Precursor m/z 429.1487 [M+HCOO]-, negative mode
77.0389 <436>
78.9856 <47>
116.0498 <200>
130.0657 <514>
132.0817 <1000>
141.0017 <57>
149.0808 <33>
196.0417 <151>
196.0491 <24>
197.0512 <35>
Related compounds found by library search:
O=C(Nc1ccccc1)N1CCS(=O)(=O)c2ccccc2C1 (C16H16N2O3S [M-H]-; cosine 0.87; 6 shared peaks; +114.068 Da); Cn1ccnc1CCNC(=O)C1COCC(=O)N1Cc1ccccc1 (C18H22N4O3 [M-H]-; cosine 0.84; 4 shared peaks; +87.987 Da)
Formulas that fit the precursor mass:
C21H24N2O3S (-0.7 ppm), C11H19F3N8O4 (+6.1 ppm), C15H24ClF3N4O2 (-9.1 ppm), C16H30ClO6P (+9.5 ppm); 111 CHNOPSFCl formulas within 10 ppm
Write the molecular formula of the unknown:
C21H24N2O3S
Molecular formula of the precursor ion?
C22H25N2O5S-
What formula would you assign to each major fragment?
141.0017 C6H5O2S-; 132.0817 C9H10N-; 130.0657 C9H8N-; 116.0498 C8H6N-; 78.9856 CH3O2S-; 77.0389 C6H5-
In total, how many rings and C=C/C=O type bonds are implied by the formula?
11
Give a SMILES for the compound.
O=C(NC(Cc1ccccc1)C1CC1)N1CCS(=O)(=O)c2ccccc2C1
Instrument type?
Bruker timsTOF Pro 2
Collision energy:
60 eV
CCS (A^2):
194.2
